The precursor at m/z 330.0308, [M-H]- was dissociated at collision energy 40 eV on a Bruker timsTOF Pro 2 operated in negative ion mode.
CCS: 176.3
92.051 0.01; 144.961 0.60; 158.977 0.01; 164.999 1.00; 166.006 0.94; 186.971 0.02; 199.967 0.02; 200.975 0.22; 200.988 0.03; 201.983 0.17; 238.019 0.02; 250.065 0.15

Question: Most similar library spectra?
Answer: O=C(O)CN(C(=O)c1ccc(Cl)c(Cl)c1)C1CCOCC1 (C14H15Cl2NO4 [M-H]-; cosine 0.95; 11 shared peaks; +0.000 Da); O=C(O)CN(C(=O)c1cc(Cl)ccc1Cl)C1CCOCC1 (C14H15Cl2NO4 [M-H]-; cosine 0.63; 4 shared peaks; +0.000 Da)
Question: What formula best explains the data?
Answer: C14H15Cl2NO4
Question: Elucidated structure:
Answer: O=C(O)CN(C(=O)c1cc(Cl)cc(Cl)c1)C1CCOCC1
Question: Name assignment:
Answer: 2-[1-(3,5-dichlorophenyl)-N-(oxan-4-yl)formamido]acetic acid
